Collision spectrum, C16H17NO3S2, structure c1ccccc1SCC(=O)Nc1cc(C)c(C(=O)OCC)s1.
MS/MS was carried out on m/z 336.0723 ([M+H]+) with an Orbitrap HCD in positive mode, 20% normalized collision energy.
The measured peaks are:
114.037	5	C5H8NS+
123.026	7	C7H7S+
140.016	8	C6H6NOS+
158.027	5	C6H8NO2S+
186.058	100	C8H12NO2S+
236.049	3
336.073	7	C16H18NO3S2+
